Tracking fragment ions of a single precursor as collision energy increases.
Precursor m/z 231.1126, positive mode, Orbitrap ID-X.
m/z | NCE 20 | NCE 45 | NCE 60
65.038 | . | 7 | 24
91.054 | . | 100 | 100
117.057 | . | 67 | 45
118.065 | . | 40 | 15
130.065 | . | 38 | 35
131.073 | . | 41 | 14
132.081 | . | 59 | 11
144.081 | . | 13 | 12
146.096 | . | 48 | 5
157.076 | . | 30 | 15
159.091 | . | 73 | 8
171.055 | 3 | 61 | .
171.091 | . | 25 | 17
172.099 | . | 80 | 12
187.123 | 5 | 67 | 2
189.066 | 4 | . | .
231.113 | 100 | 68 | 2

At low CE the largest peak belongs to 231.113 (C13H15N2O2+); by high CE, 91.054 (C7H7+) is largest.
1. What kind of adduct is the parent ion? [M+H]+
2. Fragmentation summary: 187.123 C12H15N2+, 172.099 C11H12N2+, 171.091 C11H11N2+, 171.055 C10H7N2O+, 159.091 C10H11N2+, 157.076 C10H9N2+, 91.054 C7H7+
3. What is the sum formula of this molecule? C13H14N2O2
4. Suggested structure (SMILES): c1ccc(-n2ncc(C(=O)O)c2CC)c(C)c1
